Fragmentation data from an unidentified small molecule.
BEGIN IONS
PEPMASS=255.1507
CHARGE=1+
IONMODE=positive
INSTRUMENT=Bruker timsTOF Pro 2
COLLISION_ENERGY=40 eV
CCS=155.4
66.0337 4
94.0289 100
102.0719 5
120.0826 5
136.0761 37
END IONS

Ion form [M+H]+; neutral M computed as 255.1507 - 1.0073 = 254.1434.
12 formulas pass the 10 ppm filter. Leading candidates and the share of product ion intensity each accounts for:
C6H19FN8S -1.3 ppm, 31%
C13H19FN2O2 +1.4 ppm, 100%
C8H20ClFN6 +4.8 ppm, 94%
C16H18N2O +5.9 ppm, 97%
C13H22N2OS -7.3 ppm, 97%
C13H19FN2O2 explains m/z 102.0719 as C5H9FN+, a fragment for which C16H18N2O has no subformula.
C13H19FN2O2 accounts for the largest share of fragment intensity and is selected (+1.4 ppm, RDBE 5).
Main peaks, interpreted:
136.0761 C8H10NO+, loss of C5H10FNO
120.0826 C5H11FNO+, loss of C8H9NO
102.0719 C5H9FN+, loss of C8H11NO2
94.0289 C5H4NO+, loss of C8H16FNO
66.0337 C4H4N+, loss of C9H16FNO2
Pieces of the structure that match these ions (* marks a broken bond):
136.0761 *C(=O)c1cccn1C(C)C
120.0826 *N1CC(F)CC1CO
102.0719 *CC1CC(F)CN1*
94.0289 *C(=O)c1cccn1*
The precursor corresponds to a C13H19FN2O2 species with structure CC(C)n1cccc1C(=O)N1CC(F)CC1CO.
